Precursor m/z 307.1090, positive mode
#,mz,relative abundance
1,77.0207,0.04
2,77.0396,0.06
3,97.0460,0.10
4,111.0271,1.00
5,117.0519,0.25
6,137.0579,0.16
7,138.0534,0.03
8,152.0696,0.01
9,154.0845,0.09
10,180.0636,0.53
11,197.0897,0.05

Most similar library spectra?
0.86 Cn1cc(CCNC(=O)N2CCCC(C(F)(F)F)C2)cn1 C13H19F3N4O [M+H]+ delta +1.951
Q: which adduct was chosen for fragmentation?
[M+H]+
So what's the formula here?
C13H17F3N2OS
Give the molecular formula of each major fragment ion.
197.0897 C7H12F3N2O+, 180.0636 C7H9F3NO+, 154.0845 C6H11F3N+, 137.0579 C6H8F3+, 117.0519 C6H7F2+, 77.0207 C3H3F2+
Number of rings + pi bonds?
5
Elucidated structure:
CC(NC(=O)N1CCCC(C(F)(F)F)C1)c1cccs1
Which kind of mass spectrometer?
Bruker timsTOF Pro 2
Collision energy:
40 eV
Collision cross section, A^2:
161.0
